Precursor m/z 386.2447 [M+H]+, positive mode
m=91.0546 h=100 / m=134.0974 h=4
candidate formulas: C20H36NO4P (-2.0 ppm), C22H31N3O3 (+2.3 ppm), C20H33F2N3S (+2.9 ppm), C16H33F2N3O5 (-3.6 ppm), C18H27N9O (+9.3 ppm); 44 CHNOPSFCl formulas within 10 ppm
formula: C22H31N3O3
fragments: 134.0974 C9H12N+, 91.0546 C7H7+
diagnostic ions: 91.0546 = benzyl/tropylium
groups: amide; tertiary amine; benzene ring; piperidine; pyrrolidine
smiles: CC(=O)N1CC2(CCN(C(=O)CN(C)Cc3ccccc3)CC2)C2COCC21
instrument: Bruker timsTOF Pro 2
collision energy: 60 eV
ccs: 191.6
